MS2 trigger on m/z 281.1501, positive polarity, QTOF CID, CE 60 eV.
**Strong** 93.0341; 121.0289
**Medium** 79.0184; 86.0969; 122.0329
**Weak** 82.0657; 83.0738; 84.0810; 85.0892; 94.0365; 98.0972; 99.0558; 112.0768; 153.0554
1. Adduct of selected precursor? [M+H]+
2. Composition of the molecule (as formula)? C14H20N2O4
3. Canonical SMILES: C=C(C)CN(C)C(=O)NCc1cc(C(=O)OC)c(C)o1
